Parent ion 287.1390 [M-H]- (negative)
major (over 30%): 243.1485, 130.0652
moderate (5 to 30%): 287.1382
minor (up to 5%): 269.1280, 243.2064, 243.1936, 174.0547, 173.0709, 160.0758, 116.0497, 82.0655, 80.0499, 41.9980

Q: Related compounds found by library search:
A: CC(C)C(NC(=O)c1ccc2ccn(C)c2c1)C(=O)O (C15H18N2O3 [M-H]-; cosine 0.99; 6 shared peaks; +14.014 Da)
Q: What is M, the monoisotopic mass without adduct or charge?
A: 288.1474
Q: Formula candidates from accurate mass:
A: C11H21ClN6O (-0.9 ppm), C12H24F3O2P (-1.1 ppm), C9H17FN8O2 (+1.5 ppm), C16H20N2O3 (-3.9 ppm), C7H22FN6O3P (-4.3 ppm); 12 CHNOPSFCl formulas within 5 ppm
Q: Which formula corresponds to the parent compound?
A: C16H20N2O3
Q: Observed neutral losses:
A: CO2 (carbon dioxide) to 243.1485
Q: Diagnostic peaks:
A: 41.9980 = cyanate
Q: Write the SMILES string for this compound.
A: c1c(C(=O)NC(C(=O)O)C(C)CC)ccc2ccn(C)c12
Q: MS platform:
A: Orbitrap ID-X
Q: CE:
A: NCE 30
